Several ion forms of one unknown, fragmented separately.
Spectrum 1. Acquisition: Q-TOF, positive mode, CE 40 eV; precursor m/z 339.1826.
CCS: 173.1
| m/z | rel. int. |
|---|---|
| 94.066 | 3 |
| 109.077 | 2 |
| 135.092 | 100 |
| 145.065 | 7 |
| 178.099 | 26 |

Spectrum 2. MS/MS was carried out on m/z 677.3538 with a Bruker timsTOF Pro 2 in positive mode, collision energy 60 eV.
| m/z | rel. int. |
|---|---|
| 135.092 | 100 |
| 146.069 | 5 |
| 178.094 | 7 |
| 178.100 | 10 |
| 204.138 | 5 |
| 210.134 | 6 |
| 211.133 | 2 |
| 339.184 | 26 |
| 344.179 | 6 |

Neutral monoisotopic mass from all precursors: 338.1753 from 339.1826 as [M+H]+; 338.1733 from 677.3538 as [2M+H]+.
Formula	C19H22N4O2
Fragments	from the [M+H]+ precursor, 178.099 C9H12N3O+, 145.065 C10H9O+, 135.092 C8H11N2+, 94.066 C6H8N+
Smiles	C(C)(NC(=O)NC1CCCc2c1cnn2C)c1cc2ccccc2o1
